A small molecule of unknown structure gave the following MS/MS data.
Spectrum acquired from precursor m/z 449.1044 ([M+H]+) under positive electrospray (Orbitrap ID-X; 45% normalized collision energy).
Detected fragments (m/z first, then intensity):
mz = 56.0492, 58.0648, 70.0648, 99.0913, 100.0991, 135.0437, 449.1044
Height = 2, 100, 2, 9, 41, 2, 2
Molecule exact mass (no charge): 448.0972. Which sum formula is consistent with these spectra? C20H21ClN4O4S. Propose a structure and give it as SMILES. COc1ccc(-c2nnc(-c3cc(S(=O)(=O)N4CCN(C)CC4)ccc3Cl)o2)cc1. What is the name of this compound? 1-{4-CHLORO-3-[5-(4-METHOXYPHENYL)-1,3,4-OXADIAZOL-2-YL]BENZENESULFONYL}-4-METHYLPIPERAZINE.
